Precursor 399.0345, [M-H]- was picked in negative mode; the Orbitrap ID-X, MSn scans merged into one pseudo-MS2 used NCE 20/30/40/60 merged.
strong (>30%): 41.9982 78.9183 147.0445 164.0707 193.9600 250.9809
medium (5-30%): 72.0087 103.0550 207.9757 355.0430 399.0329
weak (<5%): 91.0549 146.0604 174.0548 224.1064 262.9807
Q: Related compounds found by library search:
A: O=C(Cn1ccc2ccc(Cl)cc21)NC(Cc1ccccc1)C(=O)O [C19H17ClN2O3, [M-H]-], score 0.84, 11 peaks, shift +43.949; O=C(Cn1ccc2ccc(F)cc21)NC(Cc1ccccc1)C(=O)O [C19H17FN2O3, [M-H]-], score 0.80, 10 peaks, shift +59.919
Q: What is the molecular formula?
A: C19H17BrN2O3
Q: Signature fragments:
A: 78.9183 = bromide, 41.9982 = cyanate
Q: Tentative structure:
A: O=C(Cn1ccc2c(Br)cccc21)NC(Cc1ccccc1)C(=O)O
